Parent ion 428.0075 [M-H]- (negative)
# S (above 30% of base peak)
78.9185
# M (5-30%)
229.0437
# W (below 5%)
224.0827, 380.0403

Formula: C19H16BrN3O2S
Fragments: 380.0403 C19H15BrN3O-, 229.0437 C12H9N2OS-, 224.0827 C13H10N3O-, 78.9185 Br-
Diagnostic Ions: 78.9185 = bromide
Smiles: Cc1ccc(-n2nc3c(c2NC(=O)c2ccccc2Br)C[S+]([O-])C3)cc1
Instrument: Orbitrap ID-X
Collision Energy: NCE 45
